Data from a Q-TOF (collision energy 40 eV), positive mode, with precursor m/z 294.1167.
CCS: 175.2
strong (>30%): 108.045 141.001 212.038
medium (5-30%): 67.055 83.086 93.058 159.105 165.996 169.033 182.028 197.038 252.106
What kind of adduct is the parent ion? [M+H]+. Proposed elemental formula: C15H19NO3S. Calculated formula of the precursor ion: C15H20NO3S+. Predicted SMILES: c1cc(NC(=O)CC2C=CCC2)ccc1S(=O)(=O)CC.
